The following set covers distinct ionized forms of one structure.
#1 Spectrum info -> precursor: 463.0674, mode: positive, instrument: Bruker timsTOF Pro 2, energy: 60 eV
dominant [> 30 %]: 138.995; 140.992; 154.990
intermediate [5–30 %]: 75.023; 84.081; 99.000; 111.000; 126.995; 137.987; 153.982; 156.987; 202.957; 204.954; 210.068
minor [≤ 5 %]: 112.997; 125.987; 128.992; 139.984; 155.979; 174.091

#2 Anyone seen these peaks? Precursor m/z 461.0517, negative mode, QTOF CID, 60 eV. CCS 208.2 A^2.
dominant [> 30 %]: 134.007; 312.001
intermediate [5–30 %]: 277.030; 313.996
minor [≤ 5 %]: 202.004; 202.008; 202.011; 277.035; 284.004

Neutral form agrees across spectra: 462.0601 from 463.0674 as [M+H]+; 462.0590 from 461.0517 as [M-H]-.
1. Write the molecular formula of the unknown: C20H19ClN4O3S2
2. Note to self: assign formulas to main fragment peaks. from the [M+H]+ precursor, 202.957 C7H4ClO3S+; 138.995 C7H4ClO+; 111.000 C6H4Cl+; 84.081 C5H10N+; 75.023 C6H3+
3. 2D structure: O=C(Nc1nc(-c2ccccn2)cs1)c1cc(S(=O)(=O)N2CCCCC2)ccc1Cl
